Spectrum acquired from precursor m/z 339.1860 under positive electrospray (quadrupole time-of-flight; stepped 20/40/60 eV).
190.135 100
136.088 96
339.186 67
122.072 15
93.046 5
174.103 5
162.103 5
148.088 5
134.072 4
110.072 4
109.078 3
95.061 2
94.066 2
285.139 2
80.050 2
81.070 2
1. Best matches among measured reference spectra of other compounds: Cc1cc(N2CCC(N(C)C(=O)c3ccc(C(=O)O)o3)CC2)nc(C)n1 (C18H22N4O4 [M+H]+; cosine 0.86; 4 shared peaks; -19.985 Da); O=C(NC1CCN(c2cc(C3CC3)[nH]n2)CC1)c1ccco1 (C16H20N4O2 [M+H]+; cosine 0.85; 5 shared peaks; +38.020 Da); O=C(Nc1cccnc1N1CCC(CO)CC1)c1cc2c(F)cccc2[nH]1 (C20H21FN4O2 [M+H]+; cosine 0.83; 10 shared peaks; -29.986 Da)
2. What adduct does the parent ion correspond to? [M+H]+
3. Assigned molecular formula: C16H26N4O2S
4. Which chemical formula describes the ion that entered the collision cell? C16H27N4O2S+
5. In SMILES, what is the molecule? N1(c2nccc(C)n2)CCCC(N(C2CCC2)S(C)(=O)=O)CC1
